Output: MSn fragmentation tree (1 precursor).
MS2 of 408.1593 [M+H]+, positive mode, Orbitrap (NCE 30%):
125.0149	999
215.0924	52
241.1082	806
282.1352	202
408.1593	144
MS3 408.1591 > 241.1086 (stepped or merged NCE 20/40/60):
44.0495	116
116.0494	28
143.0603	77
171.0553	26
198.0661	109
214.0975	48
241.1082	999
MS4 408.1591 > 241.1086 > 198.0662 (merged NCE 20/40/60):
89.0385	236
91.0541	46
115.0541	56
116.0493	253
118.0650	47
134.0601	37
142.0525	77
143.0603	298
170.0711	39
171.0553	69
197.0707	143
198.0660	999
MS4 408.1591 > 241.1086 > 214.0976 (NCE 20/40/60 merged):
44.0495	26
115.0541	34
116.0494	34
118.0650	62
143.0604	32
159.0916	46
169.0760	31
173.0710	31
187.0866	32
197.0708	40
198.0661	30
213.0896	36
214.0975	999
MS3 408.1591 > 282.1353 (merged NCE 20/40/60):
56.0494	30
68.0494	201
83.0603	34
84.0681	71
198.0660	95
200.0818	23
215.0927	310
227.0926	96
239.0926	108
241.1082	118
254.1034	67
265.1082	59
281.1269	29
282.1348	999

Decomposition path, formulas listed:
C22H23ClN5O+ -(C9H10ClN)-> C13H13N4O+ -(C2H5N)-> C11H8N3O+
C22H23ClN5O+ -(C9H10ClN)-> C13H13N4O+ -(CHN)-> C12H12N3O+
C22H23ClN5O+ -(C7H7Cl)-> C15H16N5O+
{"formula": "C22H22ClN5O", "smiles": "Cc1cc(C)c2c(n1)oc1c(N3CCN(Cc4ccc(Cl)cc4)CC3)ncnc12", "name": "4-[4-(4-chlorobenzyl)-1-piperazinyl]-7,9-dimethylpyrido[3',2':4,5]furo[3,2-d]pyrimidine"}
